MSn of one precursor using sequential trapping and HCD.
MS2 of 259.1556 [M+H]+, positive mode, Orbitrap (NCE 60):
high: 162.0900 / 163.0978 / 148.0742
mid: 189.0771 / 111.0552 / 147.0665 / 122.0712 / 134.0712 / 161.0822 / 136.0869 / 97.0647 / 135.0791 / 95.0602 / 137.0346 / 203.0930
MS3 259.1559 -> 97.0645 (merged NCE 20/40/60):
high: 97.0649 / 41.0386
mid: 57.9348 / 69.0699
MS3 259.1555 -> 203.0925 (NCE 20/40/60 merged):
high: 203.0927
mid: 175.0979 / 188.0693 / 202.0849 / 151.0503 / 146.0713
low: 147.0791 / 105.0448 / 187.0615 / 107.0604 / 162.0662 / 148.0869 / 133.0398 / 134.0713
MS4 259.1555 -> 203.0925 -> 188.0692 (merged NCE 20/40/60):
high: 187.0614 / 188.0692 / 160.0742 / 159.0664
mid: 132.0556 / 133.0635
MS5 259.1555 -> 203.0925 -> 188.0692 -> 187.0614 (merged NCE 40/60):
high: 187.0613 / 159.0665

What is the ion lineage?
C14H19N4O+ -(C8H10N4)-> C6H9O+
C14H19N4O+ -(C4H8)-> C10H11N4O+ -(CH3)-> C9H8N4O+ -(H)-> C9H7N4O+
formula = C14H18N4O
smiles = Cc1nn(C)c2ncc(NC(=O)C3CC3(C)C)cc12
